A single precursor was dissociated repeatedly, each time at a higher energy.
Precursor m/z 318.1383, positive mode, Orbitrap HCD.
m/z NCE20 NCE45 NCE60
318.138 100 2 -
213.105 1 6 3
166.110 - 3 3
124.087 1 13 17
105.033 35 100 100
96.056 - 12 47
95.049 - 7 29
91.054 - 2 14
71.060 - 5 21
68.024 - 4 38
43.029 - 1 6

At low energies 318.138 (C15H20N5OS+) dominates the spectrum; 105.033 (C7H5O+) does so at high energies.
- What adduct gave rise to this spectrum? [M+H]+
- Chemical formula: C15H19N5OS
- Structure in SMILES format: CCNc1nc(NCC)nc(SCC(=O)c2ccccc2)n1
